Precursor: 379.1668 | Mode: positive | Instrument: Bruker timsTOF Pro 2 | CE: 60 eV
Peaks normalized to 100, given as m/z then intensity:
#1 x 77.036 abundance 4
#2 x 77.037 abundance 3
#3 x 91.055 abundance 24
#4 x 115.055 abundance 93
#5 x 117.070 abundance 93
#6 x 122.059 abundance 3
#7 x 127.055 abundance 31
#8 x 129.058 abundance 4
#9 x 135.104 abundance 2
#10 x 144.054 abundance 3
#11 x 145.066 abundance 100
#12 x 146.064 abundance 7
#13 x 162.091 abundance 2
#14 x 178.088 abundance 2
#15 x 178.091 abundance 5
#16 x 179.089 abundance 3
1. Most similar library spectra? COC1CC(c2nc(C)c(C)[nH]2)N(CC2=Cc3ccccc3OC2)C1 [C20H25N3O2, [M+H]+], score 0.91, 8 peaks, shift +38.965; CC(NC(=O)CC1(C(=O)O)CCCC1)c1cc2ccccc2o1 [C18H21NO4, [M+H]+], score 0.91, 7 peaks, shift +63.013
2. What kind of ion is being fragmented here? [M+H]+
3. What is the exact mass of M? 378.1580
4. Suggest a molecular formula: C22H22N2O4
5. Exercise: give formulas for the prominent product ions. 145.066 C10H9O+; 129.058 C9H7N+; 127.055 C10H7+; 117.070 C9H9+; 115.055 C9H7+; 91.055 C7H7+
6. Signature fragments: 77.037 = phenyl
7. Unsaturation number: 13
8. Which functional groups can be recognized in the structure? amide, lactam, benzene ring, furan
9. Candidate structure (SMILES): CC(NC(=O)COc1cccc(N2CCCC2=O)c1)c1cc2ccccc2o1
10. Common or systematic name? N-[1-(1-benzofuran-2-yl)ethyl]-2-[3-(2-oxopyrrolidin-1-yl)phenoxy]acetamide
